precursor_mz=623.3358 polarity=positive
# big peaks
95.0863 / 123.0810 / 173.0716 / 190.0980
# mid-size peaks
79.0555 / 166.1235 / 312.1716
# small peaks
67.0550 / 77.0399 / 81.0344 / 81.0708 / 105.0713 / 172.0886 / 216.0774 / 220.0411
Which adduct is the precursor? [2M+H]+
State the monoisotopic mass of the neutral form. 311.1634
Which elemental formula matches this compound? C18H21N3O2
Calculated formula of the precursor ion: C36H43N6O4+
Fragment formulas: 190.0980 C10H12N3O+; 173.0716 C10H9N2O+; 123.0810 C8H11O+; 95.0863 C7H11+; 79.0555 C6H7+
Informative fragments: 77.0399 = phenyl
Suggested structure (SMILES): O=C(NCCn1ncc2ccccc2c1=O)C1C2CCCCC21
MS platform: Bruker timsTOF Pro 2
Which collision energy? 60 eV
CCS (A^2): 245.8
